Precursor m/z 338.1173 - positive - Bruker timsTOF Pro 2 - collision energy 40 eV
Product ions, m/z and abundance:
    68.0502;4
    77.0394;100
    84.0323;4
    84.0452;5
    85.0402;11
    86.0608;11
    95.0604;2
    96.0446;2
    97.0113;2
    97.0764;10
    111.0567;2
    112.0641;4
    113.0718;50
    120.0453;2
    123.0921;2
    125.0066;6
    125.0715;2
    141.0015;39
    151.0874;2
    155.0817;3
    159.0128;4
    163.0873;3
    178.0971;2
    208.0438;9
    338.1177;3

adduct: [M+H]+
formula: C15H19N3O4S
smiles: CCn1cc(OC2CN(S(=O)(=O)c3ccccc3)CC2O)cn1
name: (3R,4R)-1-(benzenesulfonyl)-4-[(1-ethyl-1H-pyrazol-4-yl)oxy]pyrrolidin-3-ol
